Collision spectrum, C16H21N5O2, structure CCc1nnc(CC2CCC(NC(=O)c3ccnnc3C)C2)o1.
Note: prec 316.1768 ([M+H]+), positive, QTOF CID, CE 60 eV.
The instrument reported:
65.040;0.09
66.035;0.11
67.042;0.05
67.055;0.17
68.051;0.09
71.061;0.17
77.040;0.07
78.034;0.06
79.055;0.13
81.071;0.11
82.066;0.09
93.045;0.81
95.061;0.92
96.045;0.08
110.072;0.09
111.056;0.13
113.072;0.32
121.040;1.00
123.056;0.27
138.067;0.31
CCS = 176.3
